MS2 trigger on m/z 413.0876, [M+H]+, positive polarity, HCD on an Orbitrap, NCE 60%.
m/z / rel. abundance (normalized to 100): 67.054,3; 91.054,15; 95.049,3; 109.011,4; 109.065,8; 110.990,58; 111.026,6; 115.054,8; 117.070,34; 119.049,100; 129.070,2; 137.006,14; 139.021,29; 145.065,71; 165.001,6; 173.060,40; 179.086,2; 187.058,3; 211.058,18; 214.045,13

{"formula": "C22H20O4S2", "smiles": "Cc1ccc(C(=O)C(CC(=O)c2ccsc2)S(=O)(=O)c2ccc(C)cc2)cc1"}
